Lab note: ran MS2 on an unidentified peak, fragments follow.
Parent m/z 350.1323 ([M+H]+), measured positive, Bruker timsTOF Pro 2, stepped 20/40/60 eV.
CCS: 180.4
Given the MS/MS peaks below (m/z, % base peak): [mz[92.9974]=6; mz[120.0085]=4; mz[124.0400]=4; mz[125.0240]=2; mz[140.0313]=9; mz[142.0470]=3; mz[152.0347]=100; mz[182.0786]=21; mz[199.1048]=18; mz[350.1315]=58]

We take [M+H]+, so the intact neutral weighs 350.1323 - 1.0073 = 349.1250 Da.
The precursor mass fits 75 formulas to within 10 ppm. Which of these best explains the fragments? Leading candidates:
C14H18F3N3O4 +0.2 ppm, 100%
C12H21ClFN7S -0.4 ppm, 100%
C12H15N9O4 +0.9 ppm, 100%
C17H17F2N3O3 +3.5 ppm, 100%
C10H20N7O5P -3.8 ppm, 100%
C17H17F2N3O3 and C12H15N9O4 tie on the fragments. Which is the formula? C17H17F2N3O3 (+3.5 ppm, RDBE 10).
Assigned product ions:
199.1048 C10H13F2N2+, loss of C7H5NO3
182.0786 C10H10F2N+, loss of C7H8N2O3
152.0347 C7H6NO3+, loss of C10H12F2N2
140.0313 C7H4F2N+, loss of C10H14N2O3
92.9974 C5HO2+, loss of C12H17F2N3O
Bond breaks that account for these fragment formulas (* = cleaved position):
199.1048 *NC1CCN(c2c(F)cccc2F)C1
182.0786 *C1CCN(c2c(F)cccc2F)C1
152.0347 *C(=O)c1c[nH]c(=O)cc1OC
What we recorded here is N-[1-(2,6-difluorophenyl)pyrrolidin-3-yl]-4-methoxy-6-oxo-1,6-dihydropyridine-3-carboxamide, with formula C17H17F2N3O3 and SMILES COc1cc(=O)[nH]cc1C(=O)NC1CCN(c2c(F)cccc2F)C1.
